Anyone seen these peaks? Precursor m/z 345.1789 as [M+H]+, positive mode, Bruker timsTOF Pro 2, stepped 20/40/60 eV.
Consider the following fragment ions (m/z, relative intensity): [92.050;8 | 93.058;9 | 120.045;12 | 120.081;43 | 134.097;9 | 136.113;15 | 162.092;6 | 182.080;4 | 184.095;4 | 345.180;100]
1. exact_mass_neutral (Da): 344.1712
2. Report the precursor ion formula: C17H24F3N2O2+
3. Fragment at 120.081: C8H10N+
4. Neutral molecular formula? C17H23F3N2O2
5. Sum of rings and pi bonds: 6
6. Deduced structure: CC(C)C(C(=O)N1CCC(CO)(C(F)(F)F)CC1)c1cccnc1
